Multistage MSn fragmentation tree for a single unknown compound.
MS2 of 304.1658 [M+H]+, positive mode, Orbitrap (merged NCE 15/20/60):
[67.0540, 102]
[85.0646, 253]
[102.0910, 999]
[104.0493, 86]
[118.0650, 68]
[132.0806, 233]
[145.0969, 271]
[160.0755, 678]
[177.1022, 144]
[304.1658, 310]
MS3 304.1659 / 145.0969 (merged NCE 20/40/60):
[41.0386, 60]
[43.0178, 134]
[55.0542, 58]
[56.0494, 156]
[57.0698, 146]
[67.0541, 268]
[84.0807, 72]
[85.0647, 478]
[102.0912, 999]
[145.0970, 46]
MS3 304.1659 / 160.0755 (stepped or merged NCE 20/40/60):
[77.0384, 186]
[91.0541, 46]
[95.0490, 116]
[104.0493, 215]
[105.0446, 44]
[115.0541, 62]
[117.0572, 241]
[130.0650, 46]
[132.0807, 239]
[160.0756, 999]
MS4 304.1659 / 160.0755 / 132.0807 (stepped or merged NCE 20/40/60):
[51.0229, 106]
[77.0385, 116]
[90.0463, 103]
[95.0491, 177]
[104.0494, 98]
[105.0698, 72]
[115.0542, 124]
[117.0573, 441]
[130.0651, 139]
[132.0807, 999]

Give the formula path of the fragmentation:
C16H22N3O3+, minus C10H9NO gives C6H13N2O2+
C16H22N3O3+, minus C6H12N2O2 gives C10H10NO+, minus CO gives C9H10N+
Q: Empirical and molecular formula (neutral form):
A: C16H21N3O3
Q: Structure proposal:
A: O=C(NCC1CCCO1)NC1CC(=O)N(c2ccccc2)C1
